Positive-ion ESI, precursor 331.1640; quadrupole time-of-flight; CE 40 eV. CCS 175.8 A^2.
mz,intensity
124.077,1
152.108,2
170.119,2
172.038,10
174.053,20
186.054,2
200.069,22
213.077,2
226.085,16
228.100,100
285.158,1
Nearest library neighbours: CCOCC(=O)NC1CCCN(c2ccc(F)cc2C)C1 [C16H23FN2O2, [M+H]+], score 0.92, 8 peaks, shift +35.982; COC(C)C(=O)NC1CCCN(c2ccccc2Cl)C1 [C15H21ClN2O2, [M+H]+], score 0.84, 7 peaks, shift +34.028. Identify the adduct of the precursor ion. [M+H]+. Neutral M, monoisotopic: 330.1555. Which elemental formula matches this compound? C16H21F3N2O2. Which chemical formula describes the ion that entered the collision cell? C16H22F3N2O2+. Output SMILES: CC(C)(O)C(=O)NC1CCN(c2cccc(C(F)(F)F)c2)CC1.
